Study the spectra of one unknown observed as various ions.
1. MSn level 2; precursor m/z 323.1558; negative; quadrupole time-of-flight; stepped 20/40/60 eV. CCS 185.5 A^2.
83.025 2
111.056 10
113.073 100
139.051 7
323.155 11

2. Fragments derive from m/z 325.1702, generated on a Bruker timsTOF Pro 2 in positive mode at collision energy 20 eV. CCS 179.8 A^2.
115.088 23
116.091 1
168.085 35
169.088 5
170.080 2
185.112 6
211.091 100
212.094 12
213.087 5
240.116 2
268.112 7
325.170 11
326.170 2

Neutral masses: 324.1631 from 323.1558 as [M-H]-, 324.1629 from 325.1702 as [M+H]+.
- Neutral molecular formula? C15H24N4O2S
- Assign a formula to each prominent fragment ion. from the [M-H]- precursor, 139.051 C6H7N2O2-, 113.073 C5H9N2O-, 111.056 C5H7N2O-
- Output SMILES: CC(NC(=O)NCC(=O)NC1CC1)c1nc(C(C)(C)C)cs1
- Name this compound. 2-({[1-(4-tert-butyl-1,3-thiazol-2-yl)ethyl]carbamoyl}amino)-N-cyclopropylacetamide
